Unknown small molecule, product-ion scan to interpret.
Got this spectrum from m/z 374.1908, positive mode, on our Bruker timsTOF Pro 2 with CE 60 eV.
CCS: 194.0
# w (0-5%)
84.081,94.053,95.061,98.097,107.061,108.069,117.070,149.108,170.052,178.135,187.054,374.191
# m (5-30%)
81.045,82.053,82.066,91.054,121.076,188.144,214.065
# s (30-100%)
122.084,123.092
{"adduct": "[M+H]+", "formula": "C20H27N3O2S", "smiles": "O=S(=O)(c1cn2c(n1)CCCC2)N1CCC(CCc2ccccc2)CC1", "name": "1-{5H,6H,7H,8H-imidazo[1,2-a]pyridine-2-sulfonyl}-4-(2-phenylethyl)piperidine"}
